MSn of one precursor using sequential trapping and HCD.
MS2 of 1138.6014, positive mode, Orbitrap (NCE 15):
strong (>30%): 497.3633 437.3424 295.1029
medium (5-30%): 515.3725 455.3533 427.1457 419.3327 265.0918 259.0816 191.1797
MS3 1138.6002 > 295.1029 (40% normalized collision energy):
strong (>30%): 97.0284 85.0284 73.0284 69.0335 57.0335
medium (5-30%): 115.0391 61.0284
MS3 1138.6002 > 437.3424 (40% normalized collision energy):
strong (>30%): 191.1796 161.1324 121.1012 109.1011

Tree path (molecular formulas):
C54H92NO24+ -(C43H73NO15)-> C11H19O9+
Ion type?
[M+NH4]+
From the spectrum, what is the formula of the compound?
C54H88O24
Which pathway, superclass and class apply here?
Terpenoids / Triterpenoids / Oleanane triterpenoids
Structure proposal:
CC(=O)OC1CC(C)(C)CC2C13C(O)CC1(C)C4(C)CCC5C(C)(C)C(OC6OCC(OC7OC(CO)C(O)C(O)C7OC7OCC(O)C(O)C7O)C(O)C6OC6OC(CO)C(O)C(O)C6O)CCC5(C)C4CCC21OC3O
